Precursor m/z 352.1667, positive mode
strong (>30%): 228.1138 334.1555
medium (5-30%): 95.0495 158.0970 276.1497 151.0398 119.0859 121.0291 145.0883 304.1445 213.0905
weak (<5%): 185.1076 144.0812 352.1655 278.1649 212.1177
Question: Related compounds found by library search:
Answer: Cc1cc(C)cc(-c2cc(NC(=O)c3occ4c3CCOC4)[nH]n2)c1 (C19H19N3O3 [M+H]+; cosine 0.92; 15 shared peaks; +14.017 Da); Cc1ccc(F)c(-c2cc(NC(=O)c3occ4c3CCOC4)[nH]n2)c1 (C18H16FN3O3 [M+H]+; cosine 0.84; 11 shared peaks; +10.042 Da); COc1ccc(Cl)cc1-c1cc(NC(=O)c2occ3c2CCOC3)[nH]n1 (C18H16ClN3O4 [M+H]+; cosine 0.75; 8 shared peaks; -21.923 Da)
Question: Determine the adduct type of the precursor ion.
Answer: [M+H]+
Question: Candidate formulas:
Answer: C10H22FN9O2S (-2.0 ppm), C20H21N3O3 (+3.2 ppm), C10H19F2N9O3 (+4.4 ppm), C20H24ClF2N (+8.2 ppm), C10H25N9OS2 (-8.3 ppm); 51 CHNOPSFCl formulas within 10 ppm
Question: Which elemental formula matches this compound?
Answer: C20H21N3O3
Question: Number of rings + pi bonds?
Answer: 12
Question: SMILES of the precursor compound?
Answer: [nH]1nc(-c2cc(C)c(C)cc2C)cc1NC(=O)c1occ2c1CCOC2
Question: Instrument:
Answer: Bruker timsTOF Pro 2
Question: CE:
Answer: 40 eV
Question: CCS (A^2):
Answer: 194.9
